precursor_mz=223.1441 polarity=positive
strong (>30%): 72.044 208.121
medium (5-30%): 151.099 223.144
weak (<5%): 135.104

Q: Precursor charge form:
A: [M]+
Q: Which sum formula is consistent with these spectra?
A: C12H19N2O2+
Q: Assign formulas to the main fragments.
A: 208.121 C11H16N2O2+, 151.099 C9H13NO+, 72.044 C3H6NO+
Q: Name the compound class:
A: Benzenoids > Benzene and substituted derivatives > Phenoxy compounds
Q: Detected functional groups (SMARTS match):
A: quaternary ammonium; carbamate; benzene ring
Q: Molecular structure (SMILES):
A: CN(C)C(=O)Oc1cccc([N+](C)(C)C)c1
Q: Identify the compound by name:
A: Neostigmine
Q: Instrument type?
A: Orbitrap ID-X
Q: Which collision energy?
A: NCE 45%
